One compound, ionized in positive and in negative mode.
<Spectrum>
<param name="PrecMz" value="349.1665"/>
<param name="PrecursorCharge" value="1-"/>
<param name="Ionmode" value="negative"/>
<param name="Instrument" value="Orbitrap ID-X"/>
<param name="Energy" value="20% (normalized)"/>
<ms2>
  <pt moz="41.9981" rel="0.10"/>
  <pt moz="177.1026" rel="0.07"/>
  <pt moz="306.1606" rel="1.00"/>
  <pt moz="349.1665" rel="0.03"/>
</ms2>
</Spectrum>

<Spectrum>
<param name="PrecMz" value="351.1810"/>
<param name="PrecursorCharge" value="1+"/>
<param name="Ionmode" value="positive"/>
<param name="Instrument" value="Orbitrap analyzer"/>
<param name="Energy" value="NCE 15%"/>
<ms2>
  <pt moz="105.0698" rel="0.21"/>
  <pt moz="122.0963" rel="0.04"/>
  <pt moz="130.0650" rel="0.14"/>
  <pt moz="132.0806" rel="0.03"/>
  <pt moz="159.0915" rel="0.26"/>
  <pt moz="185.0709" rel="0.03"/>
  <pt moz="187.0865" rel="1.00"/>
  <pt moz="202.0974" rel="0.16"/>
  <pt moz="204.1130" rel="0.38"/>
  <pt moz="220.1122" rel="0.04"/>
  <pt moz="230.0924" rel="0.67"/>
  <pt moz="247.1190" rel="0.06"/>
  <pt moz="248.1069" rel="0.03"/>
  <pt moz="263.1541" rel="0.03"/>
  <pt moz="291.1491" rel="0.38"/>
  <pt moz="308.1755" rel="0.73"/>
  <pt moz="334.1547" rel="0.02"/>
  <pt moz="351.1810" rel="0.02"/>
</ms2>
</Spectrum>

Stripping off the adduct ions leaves 350.1738 from 349.1665 as [M-H]-, 350.1737 from 351.1810 as [M+H]+.
Formula	C20H22N4O2
Fragments	from the [M+H]+ precursor, 308.1755 C19H22N3O+; 291.1491 C19H19N2O+; 230.0924 C12H12N3O2+; 204.1130 C11H14N3O+; 187.0865 C11H11N2O+
Smiles	CC(NC(=O)C(Cc1c[nH]c2ccccc12)NC(N)=O)c1ccccc1
